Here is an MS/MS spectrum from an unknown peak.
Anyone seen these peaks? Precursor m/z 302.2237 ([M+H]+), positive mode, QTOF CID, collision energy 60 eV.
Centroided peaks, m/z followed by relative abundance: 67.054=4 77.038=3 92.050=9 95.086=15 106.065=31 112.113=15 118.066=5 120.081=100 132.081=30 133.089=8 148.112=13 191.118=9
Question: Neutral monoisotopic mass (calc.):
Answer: 301.2154
Question: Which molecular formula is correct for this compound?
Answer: C18H27N3O
Question: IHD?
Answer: 7
Question: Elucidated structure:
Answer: CC(C)C(CNC(=O)N1CC2CCCC2C1)c1cccnc1
